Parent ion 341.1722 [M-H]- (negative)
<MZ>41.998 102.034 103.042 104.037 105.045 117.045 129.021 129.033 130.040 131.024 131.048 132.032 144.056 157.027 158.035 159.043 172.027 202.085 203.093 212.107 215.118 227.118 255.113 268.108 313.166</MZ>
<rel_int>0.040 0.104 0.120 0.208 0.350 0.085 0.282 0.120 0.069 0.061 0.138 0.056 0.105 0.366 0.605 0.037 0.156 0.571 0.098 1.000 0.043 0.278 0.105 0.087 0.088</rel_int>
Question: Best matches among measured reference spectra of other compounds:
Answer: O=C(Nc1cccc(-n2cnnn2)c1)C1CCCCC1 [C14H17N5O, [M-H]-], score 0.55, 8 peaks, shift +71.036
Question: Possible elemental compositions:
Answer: C15H32FO3PS (+0.3 ppm), C17H22N6O2 (-2.8 ppm), C25H23F (+3.2 ppm); 24 CHNOPSFCl formulas within 5 ppm
Question: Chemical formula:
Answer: C17H22N6O2
Question: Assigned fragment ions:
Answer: 158.035 C8H4N3O-; 130.040 C7H4N3-; 129.033 C7H3N3-; 103.042 C7H5N-; 102.034 C7H4N-
Question: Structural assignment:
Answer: CN(C)C(=O)c1nnn(-c2ccc(NC(=O)CC3CCCC3)cc2)n1
Question: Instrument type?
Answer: Orbitrap ID-X
Question: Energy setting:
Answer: 60% (normalized)
